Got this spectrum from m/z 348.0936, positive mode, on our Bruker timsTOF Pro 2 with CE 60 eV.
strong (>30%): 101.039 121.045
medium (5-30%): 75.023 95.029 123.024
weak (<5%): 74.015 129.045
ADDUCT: [M+H]+
FORMULA: C15H14FN5O2S
SMILES: c1ccc(-c2cnc(CSc3nnc(C)n3CC(N)=O)o2)cc1F
